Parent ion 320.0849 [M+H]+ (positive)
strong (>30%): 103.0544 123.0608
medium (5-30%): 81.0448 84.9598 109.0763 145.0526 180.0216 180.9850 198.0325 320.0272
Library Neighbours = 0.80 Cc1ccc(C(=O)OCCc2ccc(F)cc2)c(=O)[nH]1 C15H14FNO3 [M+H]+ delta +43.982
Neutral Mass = 319.0775
Formula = C17H15ClFNO2
Instrument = Orbitrap ID-X
Collision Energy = NCE 45
